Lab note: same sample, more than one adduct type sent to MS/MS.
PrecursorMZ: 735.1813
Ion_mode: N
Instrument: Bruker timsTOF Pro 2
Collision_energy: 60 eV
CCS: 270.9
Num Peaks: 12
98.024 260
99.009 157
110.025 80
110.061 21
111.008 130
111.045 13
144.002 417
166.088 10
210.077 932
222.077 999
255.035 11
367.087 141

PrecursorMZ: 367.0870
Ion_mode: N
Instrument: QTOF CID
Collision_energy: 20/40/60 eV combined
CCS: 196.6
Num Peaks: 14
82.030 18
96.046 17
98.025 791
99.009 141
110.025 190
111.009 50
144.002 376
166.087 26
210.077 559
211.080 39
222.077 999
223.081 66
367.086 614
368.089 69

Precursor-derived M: 368.0943 from 735.1813 as [2M-H]-; 368.0943 from 367.0870 as [M-H]-.
Q: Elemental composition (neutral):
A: C17H18ClFN2O4
Q: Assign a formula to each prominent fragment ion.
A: from the [2M-H]- precursor, 367.087 C17H17ClFN2O4-, 222.077 C11H12NO4-, 210.077 C10H12NO4-, 110.025 C5H4NO2-, 98.024 C4H4NO2-
Q: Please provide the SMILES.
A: O=C(O)CC1CC(NC(=O)C2CC(=O)N(c3ccc(Cl)c(F)c3)C2)C1
Q: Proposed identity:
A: 2-{3-[1-(4-chloro-3-fluorophenyl)-5-oxopyrrolidine-3-amido]cyclobutyl}acetic acid
